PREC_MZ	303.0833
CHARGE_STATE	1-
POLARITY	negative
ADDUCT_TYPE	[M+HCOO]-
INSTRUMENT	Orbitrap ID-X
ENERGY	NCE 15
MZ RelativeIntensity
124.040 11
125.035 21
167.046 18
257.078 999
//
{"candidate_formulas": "C10H14N2O6 (-0.3 ppm), C8H16F2N2O3S (+0.5 ppm), C9H20FO3PS (-1.5 ppm), C9H9F3N6 (+3.9 ppm); 15 CHNOPSFCl formulas within 5 ppm", "formula": "C10H14N2O6", "precursor_ion": "C11H15N2O8-", "fragments": "257.078 C10H13N2O6-", "neutral_losses": "CH2O2 (formic acid from the adduct) to 257.078", "np_class": "Carbohydrates; Nucleosides; Pyrimidine nucleos(t)ides", "smiles": "OC1C(O)C(CO)OC1n1cc(C)c(=O)[nH]c1=O", "name": "5-Methyluridine", "reported_from": "Ctenodiscus crispatus"}
